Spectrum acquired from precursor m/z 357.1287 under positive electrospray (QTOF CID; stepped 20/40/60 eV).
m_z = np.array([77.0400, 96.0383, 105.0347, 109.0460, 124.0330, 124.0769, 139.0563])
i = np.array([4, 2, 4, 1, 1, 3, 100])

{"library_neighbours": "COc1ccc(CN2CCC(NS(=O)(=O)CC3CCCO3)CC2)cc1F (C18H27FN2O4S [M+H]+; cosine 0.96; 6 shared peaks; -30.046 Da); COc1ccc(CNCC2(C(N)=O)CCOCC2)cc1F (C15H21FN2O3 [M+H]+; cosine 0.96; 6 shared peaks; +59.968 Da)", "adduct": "[M+H]+", "formula": "C16H21FN2O4S", "fragments": "139.0563 C8H8FO+", "smiles": "c1(S(=O)(=O)N(C)C)ccc(CN(C)Cc2ccc(OC)c(F)c2)o1"}
